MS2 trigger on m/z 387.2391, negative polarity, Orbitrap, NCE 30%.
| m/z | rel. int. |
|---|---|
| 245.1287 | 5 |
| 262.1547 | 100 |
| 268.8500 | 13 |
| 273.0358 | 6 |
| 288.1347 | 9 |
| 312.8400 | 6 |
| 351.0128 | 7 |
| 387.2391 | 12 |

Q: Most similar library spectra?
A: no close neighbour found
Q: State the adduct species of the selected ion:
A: [M-H]-
Q: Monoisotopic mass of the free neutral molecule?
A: 388.2474
Q: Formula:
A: C21H32N4O3
Q: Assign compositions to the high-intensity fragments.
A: 288.1347 C15H18N3O3-; 262.1547 C14H20N3O2-; 245.1287 C14H17N2O2-
Q: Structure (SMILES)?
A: CC(C)(C)C(=O)Nc1ccc(C(=O)NCCNC(=O)NC2CCCCC2)cc1
